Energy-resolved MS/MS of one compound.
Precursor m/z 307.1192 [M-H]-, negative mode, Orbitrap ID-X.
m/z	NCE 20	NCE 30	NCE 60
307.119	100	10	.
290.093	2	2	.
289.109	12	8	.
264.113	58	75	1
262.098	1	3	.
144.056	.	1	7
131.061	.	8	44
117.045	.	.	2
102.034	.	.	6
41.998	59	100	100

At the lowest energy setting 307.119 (C17H15N4O2-) is the base peak; at the highest, 41.998 (CNO-) is.
{"fragments": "289.109 C17H13N4O-, 264.113 C16H14N3O-, 131.061 C8H7N2-, 41.998 CNO-", "formula": "C17H16N4O2", "smiles": "NC(=O)Cn1c(CNC(=O)c2ccccc2)nc2ccccc21"}
